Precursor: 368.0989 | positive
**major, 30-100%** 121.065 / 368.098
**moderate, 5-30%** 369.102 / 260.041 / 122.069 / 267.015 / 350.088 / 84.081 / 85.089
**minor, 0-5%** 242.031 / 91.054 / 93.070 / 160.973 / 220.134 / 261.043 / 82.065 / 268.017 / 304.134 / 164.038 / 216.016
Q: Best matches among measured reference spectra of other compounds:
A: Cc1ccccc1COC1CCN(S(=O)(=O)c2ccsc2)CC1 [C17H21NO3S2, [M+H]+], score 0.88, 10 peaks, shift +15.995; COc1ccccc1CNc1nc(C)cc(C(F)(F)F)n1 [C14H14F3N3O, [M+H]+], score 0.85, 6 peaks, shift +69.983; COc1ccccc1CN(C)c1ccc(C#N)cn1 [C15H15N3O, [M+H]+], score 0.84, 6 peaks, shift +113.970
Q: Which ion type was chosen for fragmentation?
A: [M+H]+
Q: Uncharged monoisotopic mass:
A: 367.0912
Q: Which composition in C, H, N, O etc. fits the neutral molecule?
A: C17H21NO4S2
Q: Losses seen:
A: H2O (water) to 350.088
Q: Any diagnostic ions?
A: 91.054 = benzyl/tropylium, 84.081 = tetrahydropyridinium (piperidine type)
Q: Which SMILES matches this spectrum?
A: C1CN(S(=O)(=O)c2ccsc2)CCC1OCc1ccccc1OC
Q: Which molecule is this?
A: 4-[(2-methoxyphenyl)methoxy]-1-(thiophene-3-sulfonyl)piperidine
Q: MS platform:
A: Bruker timsTOF Pro 2
Q: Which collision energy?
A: 20 eV
Q: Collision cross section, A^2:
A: 179.1
